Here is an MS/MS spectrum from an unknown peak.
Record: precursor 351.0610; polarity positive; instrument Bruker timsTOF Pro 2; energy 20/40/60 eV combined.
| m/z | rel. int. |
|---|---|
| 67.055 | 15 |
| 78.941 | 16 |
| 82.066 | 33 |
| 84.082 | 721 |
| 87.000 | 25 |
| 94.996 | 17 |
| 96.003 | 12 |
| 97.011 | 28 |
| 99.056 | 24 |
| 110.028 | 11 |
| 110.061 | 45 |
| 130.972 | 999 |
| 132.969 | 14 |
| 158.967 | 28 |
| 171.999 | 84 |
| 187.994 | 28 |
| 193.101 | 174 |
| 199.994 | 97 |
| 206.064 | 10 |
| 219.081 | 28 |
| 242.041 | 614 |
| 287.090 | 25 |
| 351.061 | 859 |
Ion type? [M+H]+
Exact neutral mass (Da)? 350.0526
Which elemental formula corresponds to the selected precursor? C13H20ClN2O3S2+
Top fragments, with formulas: 242.041 C11H13ClNOS+; 130.972 C5H4ClS+; 84.082 C5H10N+
m/z 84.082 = C5H10N+
If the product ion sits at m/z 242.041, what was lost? C2H7NO2S
Which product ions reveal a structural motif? 84.082 = tetrahydropyridinium (piperidine type)
Molecular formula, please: C13H19ClN2O3S2
How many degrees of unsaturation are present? 5
What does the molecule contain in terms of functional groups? amide; sulfonamide; piperidine; thiophene; aryl chloride
What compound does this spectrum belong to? N-{1-[2-(5-chlorothiophen-2-yl)acetyl]piperidin-4-yl}ethane-1-sulfonamide
Assigned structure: N1(C(=O)Cc2ccc(Cl)s2)CCC(NS(=O)(=O)CC)CC1
